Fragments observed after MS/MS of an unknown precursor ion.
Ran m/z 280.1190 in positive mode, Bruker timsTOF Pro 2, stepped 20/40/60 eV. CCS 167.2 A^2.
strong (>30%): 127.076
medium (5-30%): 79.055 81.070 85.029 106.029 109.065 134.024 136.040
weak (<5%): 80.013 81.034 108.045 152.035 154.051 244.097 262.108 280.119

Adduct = [M+H]+
Neutral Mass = 279.1107
Fragments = 134.024 C7H4NO2+, 127.076 C7H11O2+, 85.029 C4H5O2+
Formula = C14H17NO5
Groups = carboxylic acid, amide, phenol, benzene ring
Name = 2-hydroxy-5-[3-(oxolan-2-yl)propanamido]benzoic acid
Smiles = O=C(CCC1CCCO1)Nc1ccc(O)c(C(=O)O)c1
